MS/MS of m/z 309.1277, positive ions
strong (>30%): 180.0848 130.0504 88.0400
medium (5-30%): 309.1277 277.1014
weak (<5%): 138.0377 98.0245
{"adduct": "[M+H]+", "formula": "C15H20N2O3S", "smiles": "COC(=O)NCCC(=O)N1CCC(C)Sc2ccccc21", "instrument": "Bruker timsTOF Pro 2", "collision_energy": "20 eV", "ccs": "168.9"}
